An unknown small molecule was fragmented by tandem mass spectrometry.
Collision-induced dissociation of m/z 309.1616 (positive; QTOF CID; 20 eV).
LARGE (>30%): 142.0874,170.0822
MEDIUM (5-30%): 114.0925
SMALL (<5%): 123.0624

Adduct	[M+H]+
Formula	C16H21FN2O3
Smiles	Cc1cc(CNC(=O)CN2CCCCC(O)C2=O)ccc1F
